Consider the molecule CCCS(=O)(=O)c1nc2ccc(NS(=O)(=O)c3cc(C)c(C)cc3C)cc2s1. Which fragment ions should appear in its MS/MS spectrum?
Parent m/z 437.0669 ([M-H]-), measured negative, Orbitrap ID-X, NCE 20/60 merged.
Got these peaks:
ions = [(57.9752,27),(63.9620,17,"O2S-"),(148.0097,52,"C7H4N2S-"),(149.0177,15,"C7H5N2S-"),(239.0774,93),(265.0805,46),(331.0588,30,"C16H15N2O2S2-"),(437.0677,100,"C19H21N2O4S3-")]
